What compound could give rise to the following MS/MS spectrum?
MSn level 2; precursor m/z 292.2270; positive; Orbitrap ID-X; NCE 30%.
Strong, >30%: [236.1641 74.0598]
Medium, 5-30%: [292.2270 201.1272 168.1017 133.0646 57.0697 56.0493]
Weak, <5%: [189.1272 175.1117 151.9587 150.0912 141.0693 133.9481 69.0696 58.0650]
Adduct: [M+H]+
Formula: C18H29NO2
Groups: alcohol; secondary amine; benzene ring
Smiles: CC(C)(C)NCC(O)COc1ccccc1C1CCCC1
Name: penbutolol
